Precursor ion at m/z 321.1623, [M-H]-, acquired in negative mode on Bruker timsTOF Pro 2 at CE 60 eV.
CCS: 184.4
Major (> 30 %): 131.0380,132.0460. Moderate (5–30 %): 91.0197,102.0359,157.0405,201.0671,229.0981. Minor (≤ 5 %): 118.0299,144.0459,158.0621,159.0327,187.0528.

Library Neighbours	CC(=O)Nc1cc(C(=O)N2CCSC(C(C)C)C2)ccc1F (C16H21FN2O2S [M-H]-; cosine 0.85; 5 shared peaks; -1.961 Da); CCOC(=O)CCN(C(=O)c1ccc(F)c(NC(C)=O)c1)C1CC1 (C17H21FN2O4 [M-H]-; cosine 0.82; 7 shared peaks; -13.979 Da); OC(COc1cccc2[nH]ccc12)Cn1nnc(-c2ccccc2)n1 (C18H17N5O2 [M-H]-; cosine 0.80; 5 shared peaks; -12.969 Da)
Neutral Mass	322.1693
Candidate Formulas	C17H23FN2O3 (+0.9 ppm), C14H24F2N2O4 (-2.6 ppm), C12H23F5N2O2 (+5.0 ppm), C12H26N4O4S (+6.5 ppm); 27 CHNOPSFCl formulas within 10 ppm
Formula	C17H23FN2O3
Smiles	COC1(C)CC(NC(=O)c2ccc(F)c(NC(C)=O)c2)C1(C)C
